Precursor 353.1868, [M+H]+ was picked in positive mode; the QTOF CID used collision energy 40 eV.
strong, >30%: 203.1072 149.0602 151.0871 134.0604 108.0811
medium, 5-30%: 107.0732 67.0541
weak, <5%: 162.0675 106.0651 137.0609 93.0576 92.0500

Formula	C21H24N2O3
Groups	amide, benzene ring, pyridine
Smiles	c1(C2(NC(=O)Cc3ccncc3C)CCCC2)ccc2c(c1)OCCO2
